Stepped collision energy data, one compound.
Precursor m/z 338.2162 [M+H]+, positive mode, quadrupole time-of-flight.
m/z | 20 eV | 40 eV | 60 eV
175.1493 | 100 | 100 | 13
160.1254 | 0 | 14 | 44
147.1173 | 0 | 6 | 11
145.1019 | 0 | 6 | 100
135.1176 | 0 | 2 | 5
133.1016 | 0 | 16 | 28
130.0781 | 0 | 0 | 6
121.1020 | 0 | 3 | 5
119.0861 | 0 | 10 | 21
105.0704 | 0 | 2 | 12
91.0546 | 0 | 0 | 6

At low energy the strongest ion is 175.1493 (C13H19+), but at high energy 145.1019 (C11H13+) outgrows it.
FORMULA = C19H31NO2S
SMILES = Cc1cc(C(C)(C)C)cc(C)c1CN1CCS(=O)(=O)CCC1C
